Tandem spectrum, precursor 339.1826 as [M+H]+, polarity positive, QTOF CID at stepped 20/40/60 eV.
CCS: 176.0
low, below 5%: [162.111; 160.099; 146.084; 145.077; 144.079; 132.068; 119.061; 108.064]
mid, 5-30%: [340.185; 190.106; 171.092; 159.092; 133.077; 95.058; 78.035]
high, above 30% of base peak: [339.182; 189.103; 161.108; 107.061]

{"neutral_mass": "338.1743", "precursor_ion": "C19H23N4O2+", "fragments": "189.103 C11H13N2O+, 171.092 C11H11N2+, 161.108 C10H13N2+, 159.092 C10H11N2+, 145.077 C9H9N2+, 133.077 C8H9N2+, 107.061 C6H7N2+, 78.035 C5H4N+", "formula": "C19H22N4O2", "rdbe": "11", "groups": "amide; benzene ring; pyridine; piperidine", "smiles": "CC(=O)Nc1cccc(NC(=O)C2CCN(c3ccccn3)CC2)c1"}
